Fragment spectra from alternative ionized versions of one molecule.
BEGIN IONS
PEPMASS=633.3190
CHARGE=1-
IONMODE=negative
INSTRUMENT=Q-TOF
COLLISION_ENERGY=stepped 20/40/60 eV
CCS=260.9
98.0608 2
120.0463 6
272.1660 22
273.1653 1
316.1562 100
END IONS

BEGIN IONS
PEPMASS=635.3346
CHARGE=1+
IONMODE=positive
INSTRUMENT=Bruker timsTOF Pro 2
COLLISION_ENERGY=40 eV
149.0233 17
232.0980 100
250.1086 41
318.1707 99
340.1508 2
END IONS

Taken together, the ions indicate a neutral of 317.1631 from 633.3190 as [2M-H]-, 317.1637 from 635.3346 as [2M+H]+.
Which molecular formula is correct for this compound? C18H23NO4. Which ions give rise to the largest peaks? from the [2M-H]- precursor, 316.1562 C18H22NO4-, 272.1660 C17H22NO2-, 120.0463 C7H6NO-. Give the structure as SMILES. O=C(O)c1cccc(C(=O)N2CCC(OC3CCCC3)CC2)c1.
